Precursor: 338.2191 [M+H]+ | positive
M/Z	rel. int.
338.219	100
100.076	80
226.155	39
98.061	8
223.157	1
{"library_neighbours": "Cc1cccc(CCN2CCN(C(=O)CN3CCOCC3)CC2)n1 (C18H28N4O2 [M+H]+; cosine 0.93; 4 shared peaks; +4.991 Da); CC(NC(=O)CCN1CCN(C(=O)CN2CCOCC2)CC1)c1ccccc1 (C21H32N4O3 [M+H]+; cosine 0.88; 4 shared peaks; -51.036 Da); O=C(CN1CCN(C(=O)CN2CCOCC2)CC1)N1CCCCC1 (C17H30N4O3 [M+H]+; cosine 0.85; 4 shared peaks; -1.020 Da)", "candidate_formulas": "C16H27N5O3 (+1.3 ppm), C15H32ClN3O3 (-4.1 ppm), C16H30ClF2N3 (+6.5 ppm), C16H32FNO3S (+9.3 ppm); 16 CHNOPSFCl formulas within 10 ppm", "formula": "C16H27N5O3", "precursor_ion": "C16H28N5O3+", "smiles": "CC(C)c1nc(CN2CCN(C(=O)CN3CCOCC3)CC2)no1", "instrument": "Bruker timsTOF Pro 2", "collision_energy": "20 eV", "ccs": "189.9"}
